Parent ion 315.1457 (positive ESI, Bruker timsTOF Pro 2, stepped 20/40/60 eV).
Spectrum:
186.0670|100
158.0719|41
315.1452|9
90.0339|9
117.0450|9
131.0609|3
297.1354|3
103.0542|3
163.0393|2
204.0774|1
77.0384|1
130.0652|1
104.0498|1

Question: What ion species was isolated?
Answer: [M+H]+
Question: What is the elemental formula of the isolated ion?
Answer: C16H19N4O3+
Question: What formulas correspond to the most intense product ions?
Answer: 186.0670 C10H8N3O+; 158.0719 C9H8N3+; 90.0339 C6H4N+
Question: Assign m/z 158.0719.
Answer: C9H8N3+
Question: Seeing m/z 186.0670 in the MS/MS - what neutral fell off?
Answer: C6H11NO2
Question: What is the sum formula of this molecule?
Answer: C16H18N4O3
Question: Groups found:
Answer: carboxylic acid; amide; benzene ring; piperidine
Question: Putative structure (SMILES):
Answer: Cc1nnc(-c2ccc(C(=O)N3CCCC(C(=O)O)C3)cc2)[nH]1
